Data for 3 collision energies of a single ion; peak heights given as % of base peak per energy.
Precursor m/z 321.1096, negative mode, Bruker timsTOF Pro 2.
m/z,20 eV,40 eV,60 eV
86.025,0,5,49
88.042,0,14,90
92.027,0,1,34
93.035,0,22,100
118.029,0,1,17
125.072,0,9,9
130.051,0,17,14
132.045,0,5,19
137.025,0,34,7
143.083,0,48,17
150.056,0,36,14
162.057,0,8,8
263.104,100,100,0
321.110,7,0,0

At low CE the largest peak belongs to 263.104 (C13H15N2O4-); by high CE, 93.035 (C6H5O-) is largest.
Precursor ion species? [M-H]-
Which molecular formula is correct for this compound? C15H18N2O6
Write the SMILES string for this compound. CNC(=O)C1CN(C(=O)c2ccc(OCC(=O)O)cc2)CCO1
